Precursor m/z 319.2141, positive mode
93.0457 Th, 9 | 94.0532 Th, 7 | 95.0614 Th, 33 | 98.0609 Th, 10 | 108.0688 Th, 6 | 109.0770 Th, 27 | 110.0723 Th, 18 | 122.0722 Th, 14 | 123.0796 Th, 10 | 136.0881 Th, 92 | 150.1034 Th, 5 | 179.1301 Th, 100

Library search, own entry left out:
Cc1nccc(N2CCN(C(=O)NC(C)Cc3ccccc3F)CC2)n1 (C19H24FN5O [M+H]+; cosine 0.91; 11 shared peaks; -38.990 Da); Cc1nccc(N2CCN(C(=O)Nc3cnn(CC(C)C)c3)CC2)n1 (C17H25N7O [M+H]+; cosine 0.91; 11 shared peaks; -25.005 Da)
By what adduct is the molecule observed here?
[M+H]+
Neutral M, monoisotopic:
318.2056
Formulas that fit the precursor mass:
C14H27FN4O3 (+0.3 ppm), C10H26N10S (+1.8 ppm), C17H26N4O2 (+3.9 ppm), C12H26F4N4O (+8.0 ppm), C22H26N2 (-8.7 ppm); 14 CHNOPSFCl formulas within 10 ppm
Formula:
C17H26N4O2
What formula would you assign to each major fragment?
179.1301 C9H15N4+, 136.0881 C7H10N3+, 123.0796 C8H11O+, 122.0722 C6H8N3+, 110.0723 C5H8N3+, 109.0770 C6H9N2+, 98.0609 C5H8NO+, 95.0614 C5H7N2+
Compound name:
2-cyclohexyl-2-hydroxy-1-[4-(2-methylpyrimidin-4-yl)piperazin-1-yl]ethan-1-one
Annotation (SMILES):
C1CCCC(C(O)C(=O)N2CCN(c3ccnc(C)n3)CC2)C1
Instrument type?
Bruker timsTOF Pro 2
Energy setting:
60 eV
Collision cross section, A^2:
184.1
